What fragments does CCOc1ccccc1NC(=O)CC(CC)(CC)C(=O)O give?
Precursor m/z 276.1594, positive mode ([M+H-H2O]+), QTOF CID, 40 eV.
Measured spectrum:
Peak m/z: 136.0398; 110.0605; 109.0523; 138.0919; 108.0446; 80.0498; 83.0860; 92.0505; 93.0344; 120.0450; 146.0603; 132.0444; 202.1231; 121.0656; 134.0600; 65.0390; 136.0768; 160.0756
RA: 100; 55; 43; 35; 30; 14; 8; 7; 6; 6; 5; 4; 4; 4; 3; 3; 2; 2
assignment: C7H6NO2+; C6H8NO+; C6H7NO+; C8H12NO+; C6H6NO+; C5H6N+; C6H11+; C6H6N+; C6H5O+; C7H6NO+; C9H8NO+; C8H6NO+; C13H16NO+; C8H9O+; C8H8NO+; C5H5+; C8H10NO+; C10H10NO+
